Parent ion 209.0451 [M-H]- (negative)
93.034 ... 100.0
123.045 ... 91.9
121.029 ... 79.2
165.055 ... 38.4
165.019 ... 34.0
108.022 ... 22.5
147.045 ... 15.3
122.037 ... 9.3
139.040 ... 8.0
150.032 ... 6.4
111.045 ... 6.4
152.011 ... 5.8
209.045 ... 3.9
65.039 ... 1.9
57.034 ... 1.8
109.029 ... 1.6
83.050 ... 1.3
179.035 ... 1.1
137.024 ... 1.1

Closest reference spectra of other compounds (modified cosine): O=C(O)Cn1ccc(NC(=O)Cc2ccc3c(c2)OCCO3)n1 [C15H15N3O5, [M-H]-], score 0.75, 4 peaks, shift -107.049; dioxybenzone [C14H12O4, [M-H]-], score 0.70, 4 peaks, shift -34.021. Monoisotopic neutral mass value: 210.0528. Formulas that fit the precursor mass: C8H12F2O2S (-1.1 ppm), C10H10O5 (-2.1 ppm), C6H6F4N4 (-2.3 ppm); 5 CHNOPSFCl formulas within 5 ppm. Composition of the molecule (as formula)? C10H10O5. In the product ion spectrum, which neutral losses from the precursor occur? CO2 (carbon dioxide) to 165.055. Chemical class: Benzene and substituted derivatives / Benzoic acids and derivatives. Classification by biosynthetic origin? Shikimates and Phenylpropanoids > Coumarins > Isocoumarins. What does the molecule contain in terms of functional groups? lactone; phenol; alcohol; benzene ring. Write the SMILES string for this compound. CC1OC(=O)c2c(O)ccc(O)c2C1O. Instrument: Orbitrap ID-X. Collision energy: NCE 30%.
